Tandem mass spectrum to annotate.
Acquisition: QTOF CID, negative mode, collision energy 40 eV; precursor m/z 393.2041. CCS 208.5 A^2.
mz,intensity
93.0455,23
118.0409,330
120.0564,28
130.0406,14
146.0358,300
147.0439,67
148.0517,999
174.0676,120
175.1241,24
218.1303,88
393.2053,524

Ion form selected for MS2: [M-H]-
Deduce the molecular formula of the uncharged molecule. C21H26N6O2
Structure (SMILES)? CC1CCN(c2ccc(C(=O)Nc3cccnc3N3CCNC(=O)C3)cn2)CC1
